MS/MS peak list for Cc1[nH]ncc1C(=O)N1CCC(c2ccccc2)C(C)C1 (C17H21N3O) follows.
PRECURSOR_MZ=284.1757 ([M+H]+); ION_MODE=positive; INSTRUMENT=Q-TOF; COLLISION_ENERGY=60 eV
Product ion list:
- 30-100%: 91.055 [C7H7+] 109.040 [C5H5N2O+]
- 5-30%: 82.029 [C4H4NO+] 115.055 [C9H7+] 117.070 [C9H9+]
- 0-5%: 68.051 [C4H6N+] 129.071 [C10H9+] 178.095
